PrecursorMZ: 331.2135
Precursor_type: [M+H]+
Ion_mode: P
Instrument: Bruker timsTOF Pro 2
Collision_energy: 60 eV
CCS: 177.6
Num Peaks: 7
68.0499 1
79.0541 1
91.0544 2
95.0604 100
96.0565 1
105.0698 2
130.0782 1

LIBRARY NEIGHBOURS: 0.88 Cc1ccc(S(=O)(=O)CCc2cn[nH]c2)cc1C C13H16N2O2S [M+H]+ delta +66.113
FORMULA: C18H26N4O2
FRAGMENTS: 95.0604 C5H7N2+
RDBE: 8
NAME: 3-methyl-3-[(1-methyl-1H-pyrazol-4-yl)methyl]-1-(2,6,6-trimethyl-4,5,6,7-tetrahydro-1-benzofuran-4-yl)urea
SMILES: Cc1cc2c(o1)CC(C)(C)CC2NC(=O)N(C)Cc1cnn(C)c1
